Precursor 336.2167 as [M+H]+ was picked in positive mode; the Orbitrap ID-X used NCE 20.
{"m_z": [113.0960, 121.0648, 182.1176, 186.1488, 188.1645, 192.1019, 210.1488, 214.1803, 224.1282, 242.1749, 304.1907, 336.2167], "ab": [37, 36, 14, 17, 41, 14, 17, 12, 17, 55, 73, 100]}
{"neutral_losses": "CH4O (methanol) to 304.1907", "formula": "C19H29NO4", "smiles": "COCCN(CC1(C)CCOCC1)C(=O)C(C)Oc1ccccc1"}
